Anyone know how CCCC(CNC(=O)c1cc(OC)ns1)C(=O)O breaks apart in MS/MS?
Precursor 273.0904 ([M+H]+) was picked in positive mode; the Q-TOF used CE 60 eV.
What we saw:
72.9985  8
83.9909  18
84.9745  6
98.9778  17
100.9934  100
114.0017  7
116.0168  26
141.9959  25
